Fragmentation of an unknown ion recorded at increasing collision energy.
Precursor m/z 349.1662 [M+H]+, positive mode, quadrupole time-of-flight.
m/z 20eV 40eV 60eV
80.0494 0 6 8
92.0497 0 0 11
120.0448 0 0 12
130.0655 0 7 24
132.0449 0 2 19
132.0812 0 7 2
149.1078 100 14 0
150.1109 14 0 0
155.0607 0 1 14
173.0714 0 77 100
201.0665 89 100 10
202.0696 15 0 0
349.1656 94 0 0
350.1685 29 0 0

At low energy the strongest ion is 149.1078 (C9H13N2+), but at high energy 173.0714 (C10H9N2O+) outgrows it.
{"fragments": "201.0665 C11H9N2O2+; 173.0714 C10H9N2O+; 155.0607 C10H7N2+; 149.1078 C9H13N2+; 132.0449 C8H6NO+; 130.0655 C9H8N+; 92.0497 C6H6N+", "formula": "C20H20N4O2", "smiles": "O=C(CCc1nc2ccccc2c(=O)[nH]1)N1CCCC1c1ccncc1", "name": "2-{3-oxo-3-[2-(pyridin-4-yl)pyrrolidin-1-yl]propyl}-3,4-dihydroquinazolin-4-one"}
